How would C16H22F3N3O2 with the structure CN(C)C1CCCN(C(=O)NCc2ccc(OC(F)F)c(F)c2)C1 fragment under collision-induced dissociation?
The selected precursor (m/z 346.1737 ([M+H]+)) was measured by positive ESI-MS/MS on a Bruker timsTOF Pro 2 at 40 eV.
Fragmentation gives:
84.082,1.00 <C5H10N+>
110.061,0.05
112.076,0.05 <C6H10NO+>
125.041,0.18
127.124,0.13 <C7H15N2+>
155.119,0.16 <C8H15N2O+>
175.037,0.17 <C8H6F3O+>
301.117,0.08 <C14H16F3N2O2+>
Ion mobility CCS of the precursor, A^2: 170.3
